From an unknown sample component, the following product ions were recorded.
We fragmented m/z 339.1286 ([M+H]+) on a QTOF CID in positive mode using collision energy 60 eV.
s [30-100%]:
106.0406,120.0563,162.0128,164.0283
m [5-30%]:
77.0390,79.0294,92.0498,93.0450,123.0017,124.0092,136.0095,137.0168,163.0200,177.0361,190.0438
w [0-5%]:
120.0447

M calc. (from [M+H]+): 339.1286 - 1.0073 = 338.1213 Da
Q: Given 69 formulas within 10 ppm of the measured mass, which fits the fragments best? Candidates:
C15H19FN4O2S +0.1 ppm, 100%
C12H17F3N4O4 +3.4 ppm, 92%
C18H18N4OS +3.5 ppm, 100%
Tied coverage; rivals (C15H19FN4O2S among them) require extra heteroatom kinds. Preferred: C18H18N4OS, +3.5 ppm, RDBE 12.
Taking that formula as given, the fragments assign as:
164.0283 C7H6N3S+, loss of C11H13NO
162.0128 C7H4N3S+, loss of C11H15NO
92.0498 C6H6N+, loss of C12H13N3OS
79.0294 C4H3N2+, loss of C14H16N2OS
77.0390 C6H5+, loss of C12H14N4OS; phenyl
Which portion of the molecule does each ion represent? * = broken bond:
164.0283 *c1cnc(-c2ncccn2)s1
162.0128 *c1cnc(-c2ncccn2)s1
92.0498 *N(*)c1ccccc1
79.0294 *c1ncccn1
Annotation: s1c(C(=O)N(CCCC)c2ccccc2)cnc1-c1ncccn1, C18H18N4OS
